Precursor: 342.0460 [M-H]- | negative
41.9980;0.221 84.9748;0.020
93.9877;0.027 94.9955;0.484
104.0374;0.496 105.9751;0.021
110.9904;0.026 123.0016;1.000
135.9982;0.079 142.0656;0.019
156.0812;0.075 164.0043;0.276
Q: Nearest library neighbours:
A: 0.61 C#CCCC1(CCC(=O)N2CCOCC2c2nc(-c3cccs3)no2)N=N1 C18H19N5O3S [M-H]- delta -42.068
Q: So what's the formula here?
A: C17H14ClN3OS
Q: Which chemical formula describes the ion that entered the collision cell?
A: C17H13ClN3OS-
Q: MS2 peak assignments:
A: 156.0812 C11H10N-, 123.0016 C5H3N2S-, 94.9955 C5H3S-, 41.9980 CNO-
Q: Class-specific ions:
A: 41.9980 = cyanate
Q: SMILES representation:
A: O=C(CNc1cccc2ccccc12)NN=Cc1ccc(Cl)s1
Q: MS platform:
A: Orbitrap ID-X
Q: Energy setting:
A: 60% (normalized)
